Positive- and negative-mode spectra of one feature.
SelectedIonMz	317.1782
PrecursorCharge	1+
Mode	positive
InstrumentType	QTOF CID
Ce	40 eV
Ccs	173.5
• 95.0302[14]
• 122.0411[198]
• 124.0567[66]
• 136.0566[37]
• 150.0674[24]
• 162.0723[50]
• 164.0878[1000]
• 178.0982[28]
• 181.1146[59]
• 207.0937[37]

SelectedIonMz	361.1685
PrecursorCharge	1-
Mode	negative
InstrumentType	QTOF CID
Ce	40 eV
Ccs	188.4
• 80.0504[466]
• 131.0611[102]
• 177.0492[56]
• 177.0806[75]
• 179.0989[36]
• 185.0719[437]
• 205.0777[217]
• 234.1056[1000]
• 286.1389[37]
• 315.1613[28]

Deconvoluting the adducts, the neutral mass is 316.1709 from 317.1782 as [M+H]+; 316.1703 from 361.1685 as [M+HCOO]-.
1. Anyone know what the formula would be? C17H21FN4O
2. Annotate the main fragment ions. from the [M+HCOO]- precursor, 286.1389 C16H17FN3O-, 234.1056 C12H13FN3O-, 185.0719 C11H9N2O-, 131.0611 C8H7N2-, 80.0504 C5H6N-
3. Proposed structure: N#CC1(CNC(=O)NC2CCN(c3ccccc3F)C2)CCC1
4. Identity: 3-[(1-cyanocyclobutyl)methyl]-1-[1-(2-fluorophenyl)pyrrolidin-3-yl]urea
